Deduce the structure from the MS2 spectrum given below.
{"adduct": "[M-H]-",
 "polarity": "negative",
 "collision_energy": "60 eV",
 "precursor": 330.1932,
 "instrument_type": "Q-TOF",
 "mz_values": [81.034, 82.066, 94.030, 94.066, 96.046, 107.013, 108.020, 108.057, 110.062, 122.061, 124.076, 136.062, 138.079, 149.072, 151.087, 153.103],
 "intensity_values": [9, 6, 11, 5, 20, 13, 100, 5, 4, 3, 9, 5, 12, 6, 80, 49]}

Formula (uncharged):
C17H25N5O2
Annotation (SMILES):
CC(C1CC1)n1cc(NC(=O)N2CCCC3C(=O)N(C)CC32)cn1
